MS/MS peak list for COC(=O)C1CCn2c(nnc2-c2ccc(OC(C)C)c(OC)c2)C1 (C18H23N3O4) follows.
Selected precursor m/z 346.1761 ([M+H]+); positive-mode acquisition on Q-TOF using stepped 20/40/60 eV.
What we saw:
major (30-100%) at m/z 346.1767 [C18H24N3O4+]	304.1296 [C15H18N3O4+]	289.1067 [C14H15N3O4+].
moderate (5-30%) at m/z 261.1118	244.1090 [C13H14N3O2+]	229.0855	200.0828 [C11H10N3O+]	172.0879 [C10H10N3+].
minor (0-5%) at m/z 302.1138 [C15H16N3O4+]	228.0775 [C12H10N3O2+]	202.0982 [C11H12N3O+].
CCS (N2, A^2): 189.2
